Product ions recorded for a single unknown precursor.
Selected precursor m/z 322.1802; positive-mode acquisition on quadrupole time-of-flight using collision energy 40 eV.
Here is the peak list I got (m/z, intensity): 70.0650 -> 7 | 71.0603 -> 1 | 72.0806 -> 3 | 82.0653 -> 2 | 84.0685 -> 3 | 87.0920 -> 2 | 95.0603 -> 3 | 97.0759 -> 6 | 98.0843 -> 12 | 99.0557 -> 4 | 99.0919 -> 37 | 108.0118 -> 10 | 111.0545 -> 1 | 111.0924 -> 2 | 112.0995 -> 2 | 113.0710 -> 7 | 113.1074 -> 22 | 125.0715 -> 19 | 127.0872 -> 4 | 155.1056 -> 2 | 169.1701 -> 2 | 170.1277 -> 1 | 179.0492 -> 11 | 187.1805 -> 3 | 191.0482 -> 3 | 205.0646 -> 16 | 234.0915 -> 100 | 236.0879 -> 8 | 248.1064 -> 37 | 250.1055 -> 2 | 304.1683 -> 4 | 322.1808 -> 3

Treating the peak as [M+H]+ leaves a neutral of 322.1802 - 1.0073 = 321.1729 Da.
Mass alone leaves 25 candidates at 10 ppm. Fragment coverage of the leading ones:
C13H25ClFN5O -0.8 ppm, 91%
C11H21F2N7O2 +1.4 ppm, 96%
C13H27N3O4S +2.2 ppm, 94%
C14H20FN7O +4.9 ppm, 94%
Both C13H27N3O4S and C11H21F2N7O2 account for the product ions equally. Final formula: C13H27N3O4S (+2.2 ppm, RDBE 2).
My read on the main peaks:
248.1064 C9H18N3O3S+, loss of C4H10O
234.0915 C8H16N3O3S+, loss of C5H12O
205.0646 C7H13N2O3S+, loss of C6H15NO
125.0715 C6H9N2O+, loss of C7H19NO3S
113.1074 C6H13N2+, loss of C7H15NO4S
108.0118 C2H6NO2S+, loss of C11H22N2O2
99.0919 C5H11N2+, loss of C8H17NO4S
98.0843 C5H10N2+, loss of C8H18NO4S
70.0650 C4H8N+, loss of C9H20N2O4S
Observed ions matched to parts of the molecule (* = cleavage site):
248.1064 *C(*)CN1CCN(C(=O)CNS(C)(=O)=O)CC1
234.0915 *CN1CCN(C(=O)CNS(C)(=O)=O)CC1
205.0646 *CCN(CC*)C(=O)CNS(C)(=O)=O
108.0118 *CNS(C)(=O)=O
These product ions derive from N1(CC(O)C(C)(C)C)CCN(C(=O)CNS(C)(=O)=O)CC1, molecular formula C13H27N3O4S.
